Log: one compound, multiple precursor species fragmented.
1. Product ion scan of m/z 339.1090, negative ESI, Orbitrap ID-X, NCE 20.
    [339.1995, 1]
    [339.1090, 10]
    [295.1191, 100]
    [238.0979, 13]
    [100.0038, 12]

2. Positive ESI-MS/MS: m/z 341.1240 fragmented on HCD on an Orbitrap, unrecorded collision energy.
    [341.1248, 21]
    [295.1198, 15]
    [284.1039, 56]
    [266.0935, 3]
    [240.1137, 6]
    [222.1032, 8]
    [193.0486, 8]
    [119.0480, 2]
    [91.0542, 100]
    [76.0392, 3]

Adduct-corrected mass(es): 340.1163 from 339.1090 as [M-H]-; 340.1167 from 341.1240 as [M+H]+.
formula: C17H16N4O4
fragments: from the [M-H]- precursor, 295.1191 C16H15N4O2-, 238.0979 C14H12N3O-, 100.0038 C3H2NO3-
smiles: c1ccccc1CCc1cc(=O)c(C(=O)NCC(=O)O)c2nc[nH]n12
name: Enarodustat
